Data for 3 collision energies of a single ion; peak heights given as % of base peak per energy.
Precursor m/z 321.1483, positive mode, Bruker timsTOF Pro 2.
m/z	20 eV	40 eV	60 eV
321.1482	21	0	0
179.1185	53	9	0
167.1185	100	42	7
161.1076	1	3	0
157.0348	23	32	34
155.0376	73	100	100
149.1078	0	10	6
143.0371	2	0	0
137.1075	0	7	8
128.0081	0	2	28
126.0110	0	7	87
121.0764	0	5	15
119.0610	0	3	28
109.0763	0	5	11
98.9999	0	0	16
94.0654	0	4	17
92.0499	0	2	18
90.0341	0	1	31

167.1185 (C9H15N2O+) rules the low-energy spectrum, and 155.0376 (C7H8ClN2+) rules the high-energy one.
ADDUCT: [M+H]+
FRAGMENTS: 179.1185 C10H15N2O+; 167.1185 C9H15N2O+; 155.0376 C7H8ClN2+; 126.0110 C6H5ClN+; 121.0764 C7H9N2+; 119.0610 C7H7N2+; 109.0763 C6H9N2+; 94.0654 C6H8N+
FORMULA: C16H21ClN4O
SMILES: CCn1cc(C2OCCC2CNc2nccc(C)c2Cl)cn1
NAME: rac-3-chloro-N-{[(2R,3S)-2-(1-ethyl-1H-pyrazol-4-yl)oxolan-3-yl]methyl}-4-methylpyridin-2-amine
